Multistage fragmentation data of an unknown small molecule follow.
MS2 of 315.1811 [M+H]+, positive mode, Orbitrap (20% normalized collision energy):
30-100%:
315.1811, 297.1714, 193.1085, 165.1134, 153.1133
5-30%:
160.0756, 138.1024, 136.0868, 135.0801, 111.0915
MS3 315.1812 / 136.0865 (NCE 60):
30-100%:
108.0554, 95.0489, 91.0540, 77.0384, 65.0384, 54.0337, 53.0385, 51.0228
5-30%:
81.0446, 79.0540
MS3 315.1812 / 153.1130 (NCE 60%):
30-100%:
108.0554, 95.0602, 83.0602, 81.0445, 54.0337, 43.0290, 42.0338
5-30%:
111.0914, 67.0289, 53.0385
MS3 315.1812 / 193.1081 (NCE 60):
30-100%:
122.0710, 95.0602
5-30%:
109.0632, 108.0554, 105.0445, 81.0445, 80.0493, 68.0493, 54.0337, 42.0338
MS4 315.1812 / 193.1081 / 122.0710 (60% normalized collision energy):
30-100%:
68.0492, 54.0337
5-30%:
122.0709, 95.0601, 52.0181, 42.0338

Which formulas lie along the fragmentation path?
C17H23N4O2+, minus C10H13NO2 gives C7H10N3+
C17H23N4O2+, minus C10H10O2 gives C7H13N4+
C17H23N4O2+, minus C8H10O gives C9H13N4O+, minus C3H5NO gives C6H8N3+
Q: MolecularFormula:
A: C17H22N4O2
Q: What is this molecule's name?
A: 2-(3,5-dimethylphenoxy)-N'-[(E)-(1-ethyl-5-methyl-1H-pyrazol-4-yl)methylidene]acetohydrazide
Q: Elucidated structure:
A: CCn1ncc(C=NNC(=O)COc2cc(C)cc(C)c2)c1C
